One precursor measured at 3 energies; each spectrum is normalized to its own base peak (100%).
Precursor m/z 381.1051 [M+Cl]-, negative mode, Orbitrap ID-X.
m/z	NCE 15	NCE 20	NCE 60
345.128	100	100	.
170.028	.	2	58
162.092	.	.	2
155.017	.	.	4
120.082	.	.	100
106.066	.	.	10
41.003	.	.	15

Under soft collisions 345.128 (C18H21N2O3S-) leads; under hard collisions 120.082 (C8H10N-) leads.
fragments: 345.128 C18H21N2O3S-, 170.028 C7H8NO2S-, 120.082 C8H10N-, 106.066 C7H8N-, 41.003 C2HO-
formula: C18H22N2O3S
smiles: Cc1ccc(S(=O)(=O)NCCC(=O)Nc2c(C)cccc2C)cc1
